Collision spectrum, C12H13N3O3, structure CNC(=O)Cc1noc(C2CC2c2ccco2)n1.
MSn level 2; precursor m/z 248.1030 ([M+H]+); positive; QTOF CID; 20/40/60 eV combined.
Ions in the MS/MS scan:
135.0445	100
77.0388	93
79.0546	68
230.0930	56
107.0494	56
114.0665	37
191.0818	36
248.1043	35
